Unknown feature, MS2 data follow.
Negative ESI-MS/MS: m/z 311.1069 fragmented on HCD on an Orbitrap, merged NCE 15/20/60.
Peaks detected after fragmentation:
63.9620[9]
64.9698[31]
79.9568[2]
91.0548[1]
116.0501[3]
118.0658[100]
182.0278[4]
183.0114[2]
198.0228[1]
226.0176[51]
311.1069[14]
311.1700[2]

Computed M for [M-H]-: 311.1069 + 1.0073 = 312.1142
Only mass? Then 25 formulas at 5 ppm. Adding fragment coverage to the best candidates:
C14H20N2O4S -0.6 ppm, 100%
C12H14F2N6O2 -1.5 ppm, 79%
C15H13FN6O +2.2 ppm, 79%
Fragment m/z 64.9698 (HO2S-) is derivable from C14H20N2O4S only; C12H14F2N6O2 lacks the atoms for it.
In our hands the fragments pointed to C14H20N2O4S: -0.6 ppm, RDBE 6.
Top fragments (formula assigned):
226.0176 C9H8NO4S-, loss of C5H11N
182.0278 C8H8NO2S-, loss of C6H11NO2
118.0658 C8H8N-, loss of C6H11NO4S
116.0501 C8H6N-, loss of C6H13NO4S
64.9698 HO2S-, loss of C14H18N2O2
63.9620 O2S-, loss of C14H19N2O2
For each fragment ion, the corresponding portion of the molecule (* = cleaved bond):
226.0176 *S(=O)(=O)NC(Cc1ccccc1)C(=O)O
182.0278 *C(Cc1ccccc1)NS(*)(=O)=O
118.0658 *NC(*)Cc1ccccc1
116.0501 *NC(*)Cc1ccccc1
Annotated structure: (2R)-2-{[(2-methylpyrrolidin-1-yl)sulfonyl]amino}-3-phenylpropanoic acid (C14H20N2O4S), C1CCN(S(=O)(=O)NC(Cc2ccccc2)C(=O)O)C1C
